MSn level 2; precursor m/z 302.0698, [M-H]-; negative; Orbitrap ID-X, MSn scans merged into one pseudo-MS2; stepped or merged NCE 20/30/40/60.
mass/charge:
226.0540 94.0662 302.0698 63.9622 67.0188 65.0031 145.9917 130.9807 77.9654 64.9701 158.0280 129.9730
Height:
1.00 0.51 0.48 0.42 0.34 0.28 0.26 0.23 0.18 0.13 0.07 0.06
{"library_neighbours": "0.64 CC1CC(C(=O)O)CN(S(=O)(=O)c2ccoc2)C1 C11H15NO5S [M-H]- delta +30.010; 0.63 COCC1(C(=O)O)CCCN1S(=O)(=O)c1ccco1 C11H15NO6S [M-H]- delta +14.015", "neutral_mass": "303.0777", "formula": "C12H17NO6S", "fragments": "226.0540 C10H12NO3S-, 145.9917 C4H4NO3S-, 130.9807 C4H3O3S-, 94.0662 C6H8N-, 77.9654 NO2S-, 67.0188 C4H3O-, 65.0031 C4HO-, 63.9622 O2S-", "groups": "carboxylic acid, methoxy, sulfonamide, piperidine, furan", "smiles": "COCC1(C(=O)O)CCN(S(=O)(=O)c2ccoc2)CC1"}
